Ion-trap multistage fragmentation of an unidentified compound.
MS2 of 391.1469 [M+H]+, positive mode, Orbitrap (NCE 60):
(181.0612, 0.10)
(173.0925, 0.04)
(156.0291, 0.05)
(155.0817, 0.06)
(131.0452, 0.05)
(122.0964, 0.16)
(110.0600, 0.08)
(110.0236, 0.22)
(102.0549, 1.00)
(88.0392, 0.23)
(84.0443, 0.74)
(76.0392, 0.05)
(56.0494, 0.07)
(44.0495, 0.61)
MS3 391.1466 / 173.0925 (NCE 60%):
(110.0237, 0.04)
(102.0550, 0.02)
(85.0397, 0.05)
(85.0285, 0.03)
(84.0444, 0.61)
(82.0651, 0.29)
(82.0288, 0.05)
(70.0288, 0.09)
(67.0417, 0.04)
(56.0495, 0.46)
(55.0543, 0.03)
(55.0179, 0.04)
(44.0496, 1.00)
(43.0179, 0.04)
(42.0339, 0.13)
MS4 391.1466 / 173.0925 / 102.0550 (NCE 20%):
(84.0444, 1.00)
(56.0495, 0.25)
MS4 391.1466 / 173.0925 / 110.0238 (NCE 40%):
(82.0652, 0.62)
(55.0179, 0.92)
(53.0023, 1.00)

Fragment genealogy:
C14H23N4O9+, minus C7H10N2O6 gives C7H13N2O3+, minus C3H5NO gives C4H8NO2+
C14H23N4O9+, minus C7H10N2O6 gives C7H13N2O3+, minus C2H9NO gives C5H4NO2+
Formula	C14H22N4O9
Smiles	CC(N)C(=O)NC(CCC(=O)O)C(=O)NC(CC(=O)O)C(=O)NCC(=O)O
Name	Epitalon
